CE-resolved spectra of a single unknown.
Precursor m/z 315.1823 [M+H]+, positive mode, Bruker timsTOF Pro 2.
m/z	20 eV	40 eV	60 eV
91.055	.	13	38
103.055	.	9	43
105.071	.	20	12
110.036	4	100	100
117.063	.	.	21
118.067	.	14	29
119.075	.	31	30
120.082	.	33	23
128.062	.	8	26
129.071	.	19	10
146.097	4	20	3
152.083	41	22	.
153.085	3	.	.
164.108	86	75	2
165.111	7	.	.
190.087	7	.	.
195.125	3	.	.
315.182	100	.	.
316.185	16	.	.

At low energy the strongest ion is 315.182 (C17H23N4O2+), but at high energy 110.036 (C4H4N3O+) outgrows it.
FRAGMENTS: 164.108 C10H14NO+, 152.083 C7H10N3O+, 146.097 C10H12N+, 129.071 C10H9+, 128.062 C10H8+, 120.082 C8H10N+, 119.075 C8H9N+, 118.067 C8H8N+
FORMULA: C17H22N4O2
SMILES: CC(C)n1ccc(NC(=O)N2CCOC(c3ccccc3)C2)n1
